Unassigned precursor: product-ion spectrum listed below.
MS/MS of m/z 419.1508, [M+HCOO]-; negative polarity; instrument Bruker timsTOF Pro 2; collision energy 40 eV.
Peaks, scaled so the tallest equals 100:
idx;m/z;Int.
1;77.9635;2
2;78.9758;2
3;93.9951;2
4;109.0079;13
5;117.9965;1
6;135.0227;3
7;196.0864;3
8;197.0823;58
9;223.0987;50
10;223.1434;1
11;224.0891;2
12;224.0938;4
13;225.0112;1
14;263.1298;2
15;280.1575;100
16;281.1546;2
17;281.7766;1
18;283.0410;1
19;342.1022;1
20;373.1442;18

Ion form [M+HCOO]-; neutral M computed as 419.1508 - 44.9982 = 374.1526.
Of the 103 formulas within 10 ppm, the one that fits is C17H22N6O2S (+0.3 ppm, RDBE 10).
Reading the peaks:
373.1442 C17H21N6O2S-, loss of formic acid from the adduct (CH2O2)
280.1575 C16H18N5-, loss of C2H5NO4S
223.0987 C13H11N4-, loss of C5H12N2O4S
135.0227 C3H7N2O2S-, loss of C15H16N4O2
109.0079 CH5N2O2S-, loss of C17H18N4O2
Bond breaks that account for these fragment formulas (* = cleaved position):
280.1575 *NC1CCN(c2nc3cc(C)nn3c3ccccc23)CC1
109.0079 *NS(=O)(=O)NC
Assigned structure CNS(=O)(=O)NC1CCN(c2nc3cc(C)nn3c3ccccc23)CC1; molecular formula C17H22N6O2S.
